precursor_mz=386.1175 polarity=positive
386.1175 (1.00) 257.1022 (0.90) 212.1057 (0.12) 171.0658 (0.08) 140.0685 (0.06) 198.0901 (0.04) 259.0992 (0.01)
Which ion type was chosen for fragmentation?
[M+Na]+
Anyone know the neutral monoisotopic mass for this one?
363.1282
What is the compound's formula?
C19H19F2NO4
Predicted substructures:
carboxylic acid; amide; benzene ring; aryl fluoride
Identify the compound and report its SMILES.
CC(CNC(=O)C(Oc1ccc(F)c(F)c1)c1ccccc1)CC(=O)O
Identity:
4-[2-(3,4-difluorophenoxy)-2-phenylacetamido]-3-methylbutanoic acid
MS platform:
Bruker timsTOF Pro 2
Which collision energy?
20 eV
CCS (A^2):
190.5
